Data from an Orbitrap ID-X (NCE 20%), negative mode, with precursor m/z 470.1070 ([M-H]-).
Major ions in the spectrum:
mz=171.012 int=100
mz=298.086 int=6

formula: C27H21NO5S
smiles: COc1ccc(S(=O)(=O)Nc2cc(-c3c(O)ccc4ccccc34)c(O)c3ccccc23)cc1
